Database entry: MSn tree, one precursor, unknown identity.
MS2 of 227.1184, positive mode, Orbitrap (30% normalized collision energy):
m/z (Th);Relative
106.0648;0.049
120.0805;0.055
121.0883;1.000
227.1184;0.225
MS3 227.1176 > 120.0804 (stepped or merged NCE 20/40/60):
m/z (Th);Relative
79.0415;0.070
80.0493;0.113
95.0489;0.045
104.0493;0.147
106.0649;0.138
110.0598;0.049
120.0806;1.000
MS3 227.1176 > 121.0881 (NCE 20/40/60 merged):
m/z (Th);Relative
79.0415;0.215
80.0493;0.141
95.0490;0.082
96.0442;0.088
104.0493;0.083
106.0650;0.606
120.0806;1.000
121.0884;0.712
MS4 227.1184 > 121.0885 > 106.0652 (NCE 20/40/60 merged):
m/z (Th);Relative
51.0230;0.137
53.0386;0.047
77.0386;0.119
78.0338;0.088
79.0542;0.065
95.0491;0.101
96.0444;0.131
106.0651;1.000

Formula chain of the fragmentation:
C14H15N2O+ -(C6H5NO)-> C8H10N+
C14H15N2O+ -(C6H4NO)-> C8H11N+ -(CH3)-> C7H8N+
{"adduct": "[M+H]+", "formula": "C14H14N2O", "name": "metyrapone", "smiles": "CC(C)(C(=O)c1cccnc1)c1cccnc1"}
